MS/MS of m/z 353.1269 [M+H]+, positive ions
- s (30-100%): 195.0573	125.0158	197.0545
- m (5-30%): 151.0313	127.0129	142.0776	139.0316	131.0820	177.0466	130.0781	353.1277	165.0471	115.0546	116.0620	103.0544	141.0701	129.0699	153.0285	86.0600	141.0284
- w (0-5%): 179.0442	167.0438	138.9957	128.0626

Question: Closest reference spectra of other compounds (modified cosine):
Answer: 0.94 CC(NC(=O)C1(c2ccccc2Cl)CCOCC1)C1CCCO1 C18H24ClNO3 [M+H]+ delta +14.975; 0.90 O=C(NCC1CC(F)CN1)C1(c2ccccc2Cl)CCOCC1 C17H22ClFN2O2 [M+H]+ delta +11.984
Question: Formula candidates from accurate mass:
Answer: C18H16F4N2O (-0.7 ppm), C17H21ClN2O4 (+1.8 ppm), C15H17FN4O5 (+3.8 ppm), C18H22ClFN2S (+5.7 ppm); 90 CHNOPSFCl formulas within 10 ppm
Question: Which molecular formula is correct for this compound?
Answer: C17H21ClN2O4
Question: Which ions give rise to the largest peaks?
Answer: 195.0573 C11H12ClO+, 151.0313 C9H8Cl+, 125.0158 C7H6Cl+
Question: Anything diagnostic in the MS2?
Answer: 125.0158 = chlorobenzyl
Question: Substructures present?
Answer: amide, benzene ring, morpholine, aryl chloride
Question: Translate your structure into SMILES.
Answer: C1C(C(N)=O)OCCN1C(=O)C1(c2ccccc2Cl)CCOCC1
Question: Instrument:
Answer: Bruker timsTOF Pro 2
Question: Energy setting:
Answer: stepped 20/40/60 eV
Question: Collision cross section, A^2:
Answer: 170.0
